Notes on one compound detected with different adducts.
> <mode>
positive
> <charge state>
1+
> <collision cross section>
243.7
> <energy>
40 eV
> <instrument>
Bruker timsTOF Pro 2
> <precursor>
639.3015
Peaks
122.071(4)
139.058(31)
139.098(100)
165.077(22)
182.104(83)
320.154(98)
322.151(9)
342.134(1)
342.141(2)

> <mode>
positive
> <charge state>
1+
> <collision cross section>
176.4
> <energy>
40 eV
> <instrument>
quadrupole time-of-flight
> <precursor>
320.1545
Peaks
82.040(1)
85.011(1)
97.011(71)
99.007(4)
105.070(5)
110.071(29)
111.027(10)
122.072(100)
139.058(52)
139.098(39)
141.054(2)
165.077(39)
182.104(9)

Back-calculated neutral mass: 319.1471 from 639.3015 as [2M+H]+, 319.1472 from 320.1545 as [M+H]+.
- What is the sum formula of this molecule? C15H21N5OS
- Fragment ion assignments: from the [2M+H]+ precursor, 320.154 C15H22N5OS+, 182.104 C7H12N5O+, 165.077 C7H9N4O+, 139.098 C6H11N4+, 139.058 C8H11S+
- Structure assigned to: 1-[2-methyl-1-(thiophen-2-yl)propyl]-3-({5H,6H,7H-pyrrolo[2,1-c][1,2,4]triazol-3-yl}methyl)urea
- In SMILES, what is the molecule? N(C(=O)NCc1nnc2n1CCC2)C(c1cccs1)C(C)C
